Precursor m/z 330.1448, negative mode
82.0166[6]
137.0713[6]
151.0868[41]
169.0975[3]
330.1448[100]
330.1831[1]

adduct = [M-H]-
formula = C17H21N3O4
fragments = 151.0868 C8H11N2O-; 137.0713 C7H9N2O-
smiles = COc1cc(NC(=O)Cn2cnc(C(C)C)cc2=O)cc(OC)c1
instrument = Orbitrap ID-X
collision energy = NCE 20%
